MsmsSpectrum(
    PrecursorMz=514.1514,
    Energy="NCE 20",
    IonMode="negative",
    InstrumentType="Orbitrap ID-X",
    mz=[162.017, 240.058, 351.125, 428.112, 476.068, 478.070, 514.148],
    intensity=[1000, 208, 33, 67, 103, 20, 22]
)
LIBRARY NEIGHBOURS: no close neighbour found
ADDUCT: [M-H]-
NEUTRAL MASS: 515.1587
FORMULA: C27H25ClF3N3O2
SMILES: CC(NC(=O)C(C)(C)Oc1ccc(C(F)(F)F)cn1)C(Cc1ccc(Cl)cc1)c1cccc(C#N)c1
